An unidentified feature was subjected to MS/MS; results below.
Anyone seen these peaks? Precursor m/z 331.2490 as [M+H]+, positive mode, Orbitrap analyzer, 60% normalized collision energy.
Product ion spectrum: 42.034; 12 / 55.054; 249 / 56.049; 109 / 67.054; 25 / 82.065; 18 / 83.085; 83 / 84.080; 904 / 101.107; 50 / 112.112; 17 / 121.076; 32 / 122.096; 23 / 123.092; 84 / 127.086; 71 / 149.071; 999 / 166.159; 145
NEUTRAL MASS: 330.2420
PRECURSOR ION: C19H31N4O+
FRAGMENTS: 149.071 C8H9N2O+; 84.080 C5H10N+; 55.054 C4H7+
FORMULA: C19H30N4O
RDBE: 7
GROUPS: tertiary amine, urea, pyridine, pyrrolidine
SMILES: Cc1ccc(NC(=O)NCC2CCCN2C2CCCCC2)c(C)n1
